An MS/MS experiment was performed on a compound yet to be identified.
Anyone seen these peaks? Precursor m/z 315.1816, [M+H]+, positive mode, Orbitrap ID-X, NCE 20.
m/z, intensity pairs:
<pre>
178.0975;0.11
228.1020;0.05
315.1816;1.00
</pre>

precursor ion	C17H23N4O2+
formula	C17H22N4O2
groups	pyridine; morpholine
smiles	c1cc(-c2noc(C3CCCCC3)n2)cc(N2CCOCC2)n1
name	4-[4-(5-CYCLOHEXYL-1,2,4-OXADIAZOL-3-YL)PYRIDIN-2-YL]MORPHOLINE
